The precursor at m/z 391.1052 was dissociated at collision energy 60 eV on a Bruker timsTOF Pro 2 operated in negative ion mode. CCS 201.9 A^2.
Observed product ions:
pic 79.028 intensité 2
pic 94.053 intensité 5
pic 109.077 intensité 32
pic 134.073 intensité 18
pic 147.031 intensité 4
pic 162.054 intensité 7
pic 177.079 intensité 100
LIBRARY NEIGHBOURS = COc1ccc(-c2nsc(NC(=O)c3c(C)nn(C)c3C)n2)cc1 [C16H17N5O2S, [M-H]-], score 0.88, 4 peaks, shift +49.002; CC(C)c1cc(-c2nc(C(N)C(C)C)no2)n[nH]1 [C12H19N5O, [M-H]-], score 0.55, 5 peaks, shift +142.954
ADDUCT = [M-H]-
FORMULA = C18H18F2N4O2S
SMILES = s1c(NC(=O)c2cn(C)nc2CC)nc(-c2ccc(OC(F)F)cc2)c1C
